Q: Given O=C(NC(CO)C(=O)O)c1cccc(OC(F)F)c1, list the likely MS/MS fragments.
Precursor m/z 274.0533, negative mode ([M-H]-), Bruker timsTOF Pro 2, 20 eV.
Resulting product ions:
143.0310 (203)
150.0566 (148)
200.0528 (553)
212.0528 (1000)
226.0319 (220)
230.0637 (177)
244.0427 (688)
274.0541 (342)
CCS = 160.4
